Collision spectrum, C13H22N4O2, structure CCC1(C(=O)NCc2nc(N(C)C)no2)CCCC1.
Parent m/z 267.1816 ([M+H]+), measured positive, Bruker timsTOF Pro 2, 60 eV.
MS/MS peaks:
Abundant (>30%):
97.1018
Less abundant (5-30%):
69.0706, 71.0612, 81.0453
Low abundance (<5%):
69.0086
Collision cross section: 164.1
